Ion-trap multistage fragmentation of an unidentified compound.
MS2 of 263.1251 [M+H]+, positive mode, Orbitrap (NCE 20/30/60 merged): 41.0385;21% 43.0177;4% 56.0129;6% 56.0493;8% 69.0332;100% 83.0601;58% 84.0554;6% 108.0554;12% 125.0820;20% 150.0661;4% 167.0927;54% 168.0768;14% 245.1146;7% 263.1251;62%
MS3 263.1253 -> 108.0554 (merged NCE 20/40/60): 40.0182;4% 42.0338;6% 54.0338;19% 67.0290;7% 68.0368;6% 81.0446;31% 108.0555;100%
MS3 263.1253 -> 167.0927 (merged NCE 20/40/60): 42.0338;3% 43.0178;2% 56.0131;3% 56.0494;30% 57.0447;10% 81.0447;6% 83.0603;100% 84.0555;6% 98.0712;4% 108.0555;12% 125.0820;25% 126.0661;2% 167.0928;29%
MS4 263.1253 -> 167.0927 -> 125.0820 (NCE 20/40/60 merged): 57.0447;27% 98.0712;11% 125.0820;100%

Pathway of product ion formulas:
C11H15N6O2+ -(C4H4N2O)-> C7H11N4O+ -(C2H2O)-> C5H9N4+
{"formula": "C11H14N6O2", "smiles": "Cc1nc(Cn2nnc(NC(=O)C3CC3)c2C)no1"}
